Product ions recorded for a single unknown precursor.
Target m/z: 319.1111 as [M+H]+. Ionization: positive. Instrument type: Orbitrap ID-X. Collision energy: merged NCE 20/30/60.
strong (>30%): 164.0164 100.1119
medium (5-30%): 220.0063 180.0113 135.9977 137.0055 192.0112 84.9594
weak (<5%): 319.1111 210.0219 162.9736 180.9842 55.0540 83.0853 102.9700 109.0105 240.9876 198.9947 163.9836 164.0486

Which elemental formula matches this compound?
C16H18N2O3S
Can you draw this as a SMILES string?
CC1CCCCN1C(=O)Cn1c(=O)sc2ccccc2c1=O
